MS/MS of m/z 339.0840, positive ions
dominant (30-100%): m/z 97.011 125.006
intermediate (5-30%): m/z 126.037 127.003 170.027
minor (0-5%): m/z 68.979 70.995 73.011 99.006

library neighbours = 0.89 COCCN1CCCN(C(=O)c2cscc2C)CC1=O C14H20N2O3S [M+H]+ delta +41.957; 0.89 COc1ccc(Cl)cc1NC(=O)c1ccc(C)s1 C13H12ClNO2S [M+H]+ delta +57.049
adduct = [M+H]+
formula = C15H18N2O3S2
name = ethyl 4-methyl-2-{1-[(4-methylthiophen-3-yl)formamido]ethyl}-1,3-thiazole-5-carboxylate
smiles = c1(C(C)NC(=O)c2cscc2C)nc(C)c(C(=O)OCC)s1
instrument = Bruker timsTOF Pro 2
collision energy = 60 eV
ccs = 180.0
